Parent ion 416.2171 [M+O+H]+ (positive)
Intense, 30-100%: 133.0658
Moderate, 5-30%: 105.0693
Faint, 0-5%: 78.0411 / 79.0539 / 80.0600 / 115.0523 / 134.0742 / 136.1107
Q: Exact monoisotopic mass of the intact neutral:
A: 399.2158
Q: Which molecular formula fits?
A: C22H29N3O4
Q: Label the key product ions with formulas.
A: 136.1107 C9H14N+; 133.0658 C9H9O+; 105.0693 C8H9+; 79.0539 C6H7+
Q: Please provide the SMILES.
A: CCOC1(c2nc(C3CCCO3)no2)CCN(Cc2ccc3c(c2)CCO3)CC1
Q: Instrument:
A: Bruker timsTOF Pro 2
Q: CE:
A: 60 eV
Q: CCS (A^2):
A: 209.5
